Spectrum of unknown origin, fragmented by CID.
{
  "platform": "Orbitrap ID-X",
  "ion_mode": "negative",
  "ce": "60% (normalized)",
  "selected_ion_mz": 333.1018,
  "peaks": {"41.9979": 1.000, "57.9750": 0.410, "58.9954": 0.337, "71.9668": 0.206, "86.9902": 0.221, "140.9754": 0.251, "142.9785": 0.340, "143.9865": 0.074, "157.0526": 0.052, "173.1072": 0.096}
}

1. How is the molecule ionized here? [M-H]-
2. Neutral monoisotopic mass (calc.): 334.1100
3. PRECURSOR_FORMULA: C15H17N4O3S-
4. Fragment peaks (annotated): 142.9785 C3HN3O2S-, 57.9750 CNS-, 41.9979 CNO-
5. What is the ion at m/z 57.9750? CNS-
6. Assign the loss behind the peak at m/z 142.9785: C12H16NO
7. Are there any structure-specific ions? 41.9979 = cyanate
8. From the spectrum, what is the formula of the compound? C15H18N4O3S
9. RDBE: 9
10. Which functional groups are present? amide; thioether; benzene ring
11. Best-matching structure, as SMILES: CCCCc1ccc(NC(=O)CSc2n[nH]c(=O)[nH]c2=O)cc1
12. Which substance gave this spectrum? N-(4-butylphenyl)-2-[(3,5-dioxo-2,3,4,5-tetrahydro-1,2,4-triazin-6-yl)sulfanyl]acetamide
